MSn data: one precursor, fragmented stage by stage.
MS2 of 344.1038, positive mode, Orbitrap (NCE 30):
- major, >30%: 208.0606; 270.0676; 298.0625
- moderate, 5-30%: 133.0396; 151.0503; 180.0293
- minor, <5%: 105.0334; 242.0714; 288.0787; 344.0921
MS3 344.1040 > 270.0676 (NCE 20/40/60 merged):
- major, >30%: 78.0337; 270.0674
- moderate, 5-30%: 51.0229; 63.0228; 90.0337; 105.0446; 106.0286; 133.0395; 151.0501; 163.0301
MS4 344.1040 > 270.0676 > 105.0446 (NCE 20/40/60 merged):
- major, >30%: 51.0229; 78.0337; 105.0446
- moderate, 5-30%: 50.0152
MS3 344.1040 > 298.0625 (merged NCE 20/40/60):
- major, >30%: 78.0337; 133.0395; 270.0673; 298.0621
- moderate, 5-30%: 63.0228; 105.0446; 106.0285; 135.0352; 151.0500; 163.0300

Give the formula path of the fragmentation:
C17H15FN3O4+ -(C3H6O2)-> C14H9FN3O2+
C17H15FN3O4+ -(C2H6O)-> C15H9FN3O3+
Q: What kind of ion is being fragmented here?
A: [M+H]+
Q: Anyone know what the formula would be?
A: C17H14FN3O4
Q: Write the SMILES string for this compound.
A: CCOC(=O)Cn1cc(-c2nc(-c3ccccc3F)no2)ccc1=O
